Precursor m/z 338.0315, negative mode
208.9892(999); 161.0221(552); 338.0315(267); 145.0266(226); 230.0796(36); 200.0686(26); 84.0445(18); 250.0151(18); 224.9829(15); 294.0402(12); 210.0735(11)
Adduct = [M-H]-
Candidate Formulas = C12H12F3NO5S (-0.2 ppm), C10H14F5NO2S2 (+0.5 ppm), C10H6F5N5O3 (-0.9 ppm), C15H6FN5O4 (-4.7 ppm), C12H10ClN5O5 (+5.1 ppm); 105 CHNOPSFCl formulas within 10 ppm
Formula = C12H12F3NO5S
Smiles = O=C(O)C1COCCN1S(=O)(=O)c1ccc(C(F)(F)F)cc1
Name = 4-[4-(trifluoromethyl)benzenesulfonyl]morpholine-3-carboxylic acid
Instrument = Bruker timsTOF Pro 2
Collision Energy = 20 eV
Ccs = 177.6
